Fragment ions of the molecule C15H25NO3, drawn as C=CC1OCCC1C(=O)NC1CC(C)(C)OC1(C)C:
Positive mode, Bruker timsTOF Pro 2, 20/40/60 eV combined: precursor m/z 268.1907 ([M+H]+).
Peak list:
above 30% of base peak at m/z 109.1017, 126.1282, 250.1806, 268.1913.
5-30% at m/z 67.0550, 69.0343, 70.0660, 79.0549, 81.0706, 142.0868, 152.1075, 194.1181.
Collision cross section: 163.8
